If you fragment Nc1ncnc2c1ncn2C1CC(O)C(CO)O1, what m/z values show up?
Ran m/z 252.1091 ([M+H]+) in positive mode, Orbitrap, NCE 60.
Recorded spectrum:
m/z:
137.046; 136.062; 119.035; 94.040; 45.033
intensity:
70; 1000; 80; 37; 29
annotation:
-; C5H6N5+; C5H3N4+; -; C2H5O+
